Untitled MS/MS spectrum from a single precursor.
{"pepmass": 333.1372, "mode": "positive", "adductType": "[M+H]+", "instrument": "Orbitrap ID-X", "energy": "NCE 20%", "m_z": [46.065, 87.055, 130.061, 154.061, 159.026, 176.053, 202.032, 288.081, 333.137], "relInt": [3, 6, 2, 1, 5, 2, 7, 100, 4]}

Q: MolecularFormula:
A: C16H20N4O2S
Q: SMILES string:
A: CN(C)C(CNC(=O)N1CCNC1=O)c1csc2ccccc12
